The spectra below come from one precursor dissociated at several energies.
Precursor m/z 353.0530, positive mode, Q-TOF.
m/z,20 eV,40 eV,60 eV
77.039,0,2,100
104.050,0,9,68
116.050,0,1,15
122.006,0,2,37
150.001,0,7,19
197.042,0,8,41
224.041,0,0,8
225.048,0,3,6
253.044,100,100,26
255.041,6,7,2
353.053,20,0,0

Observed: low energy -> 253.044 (C14H9N2OS+) base peak; high energy -> 77.039 (C6H5+) base peak.
ADDUCT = [M+H]+
FRAGMENTS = 253.044 C14H9N2OS+, 77.039 C6H5+
FORMULA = C17H12N4OS2
NAME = 1-phenyl-N-(1,3-thiazol-2-yl)-3-(thiophen-2-yl)-1H-pyrazole-4-carboxamide
SMILES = O=C(Nc1nccs1)c1cn(-c2ccccc2)nc1-c1cccs1
